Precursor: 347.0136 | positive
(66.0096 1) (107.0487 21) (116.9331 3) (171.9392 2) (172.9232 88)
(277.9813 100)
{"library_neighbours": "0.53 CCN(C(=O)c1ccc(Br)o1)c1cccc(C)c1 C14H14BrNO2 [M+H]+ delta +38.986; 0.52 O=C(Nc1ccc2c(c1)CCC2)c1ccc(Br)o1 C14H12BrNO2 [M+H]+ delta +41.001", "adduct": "[M+H]+", "formula": "C14H11BrN4O2", "precursor_ion": "C14H12BrN4O2+", "fragments": "277.9813 C12H9BrNO2+, 172.9232 C5H2BrO2+, 116.9331 C3H2Br+", "groups": "amide; benzene ring; furan; aryl bromide", "smiles": "O=C(Nc1ccc(Cn2cncn2)cc1)c1ccc(Br)o1", "instrument": "Orbitrap ID-X", "collision_energy": "NCE 15/20/60 merged"}
